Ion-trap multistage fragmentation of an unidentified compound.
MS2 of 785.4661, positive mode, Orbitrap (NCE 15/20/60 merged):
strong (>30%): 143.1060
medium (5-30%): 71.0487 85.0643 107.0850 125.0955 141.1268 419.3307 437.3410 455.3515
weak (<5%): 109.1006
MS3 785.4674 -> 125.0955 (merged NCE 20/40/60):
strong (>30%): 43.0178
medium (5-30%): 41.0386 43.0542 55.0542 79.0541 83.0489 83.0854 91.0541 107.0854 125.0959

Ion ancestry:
C41H69O14+ -(C33H56O13)-> C8H13O+
Question: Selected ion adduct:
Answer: [M+H]+
Question: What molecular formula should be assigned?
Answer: C41H68O14
Question: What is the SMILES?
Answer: CC(C)(O)C1CCC(C)(C2C(O)CC3(C)C4CC(OC5OC(CO)C(O)C(O)C5O)C5C(C)(C)C(OC6OCC(O)C(O)C6O)CCC56CC46CCC23C)O1
Question: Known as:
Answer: Astragaloside IV
